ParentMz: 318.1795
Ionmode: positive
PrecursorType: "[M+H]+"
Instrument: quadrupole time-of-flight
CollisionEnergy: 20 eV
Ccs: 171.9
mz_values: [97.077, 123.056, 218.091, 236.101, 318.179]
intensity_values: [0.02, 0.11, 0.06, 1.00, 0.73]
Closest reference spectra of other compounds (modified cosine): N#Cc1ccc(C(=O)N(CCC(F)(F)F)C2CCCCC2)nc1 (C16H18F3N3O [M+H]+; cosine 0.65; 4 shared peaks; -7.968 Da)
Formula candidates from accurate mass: C11H24N7O2P (-2.2 ppm), C15H22F3N3O (+2.3 ppm), C13H27F3NO2P (-2.9 ppm), C8H25FN7O3P (-5.8 ppm); 23 CHNOPSFCl formulas within 10 ppm
Write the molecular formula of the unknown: C15H22F3N3O
Give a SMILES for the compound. CCn1cc(C(=O)N(CCC(F)(F)F)C2CCCCC2)cn1
